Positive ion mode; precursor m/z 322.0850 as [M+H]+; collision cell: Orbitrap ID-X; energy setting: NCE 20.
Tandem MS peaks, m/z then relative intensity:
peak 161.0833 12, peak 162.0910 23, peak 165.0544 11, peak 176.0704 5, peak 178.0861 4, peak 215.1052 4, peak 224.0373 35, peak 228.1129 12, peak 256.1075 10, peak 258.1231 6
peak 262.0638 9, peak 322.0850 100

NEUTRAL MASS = 321.0783
PRECURSOR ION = C14H16N3O4S+
FRAGMENTS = 262.0638 C12H12N3O2S+; 224.0373 C10H10NO3S+; 162.0910 C10H12NO+; 161.0833 C10H11NO+
FORMULA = C14H15N3O4S
RDBE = 9
GROUPS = lactam, aniline nitrogen, sulfonamide, benzene ring
NAME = N-(5-methyl-1,2-oxazol-3-yl)-4-(2-oxopyrrolidin-1-yl)benzenesulfonamide
SMILES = Cc1cc(NS(=O)(=O)c2ccc(N3CCCC3=O)cc2)no1
